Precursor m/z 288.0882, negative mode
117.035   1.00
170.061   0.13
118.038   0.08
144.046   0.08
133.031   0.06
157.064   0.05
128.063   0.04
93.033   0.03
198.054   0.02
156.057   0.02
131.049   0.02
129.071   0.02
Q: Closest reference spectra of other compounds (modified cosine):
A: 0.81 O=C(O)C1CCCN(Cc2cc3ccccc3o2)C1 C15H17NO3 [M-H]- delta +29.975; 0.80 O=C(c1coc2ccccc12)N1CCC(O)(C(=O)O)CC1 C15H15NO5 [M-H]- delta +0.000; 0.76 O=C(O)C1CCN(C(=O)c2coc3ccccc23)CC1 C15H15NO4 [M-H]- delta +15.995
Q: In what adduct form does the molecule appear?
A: [M-H]-
Q: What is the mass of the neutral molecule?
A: 289.0950
Q: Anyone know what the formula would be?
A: C15H15NO5
Q: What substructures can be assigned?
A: carboxylic acid, amide, benzene ring, morpholine, furan
Q: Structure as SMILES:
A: c1ccc2occ(C(=O)N3CCOC(CC(=O)O)C3)c2c1
Q: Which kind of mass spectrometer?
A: Bruker timsTOF Pro 2
Q: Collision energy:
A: 60 eV
Q: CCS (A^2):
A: 168.5
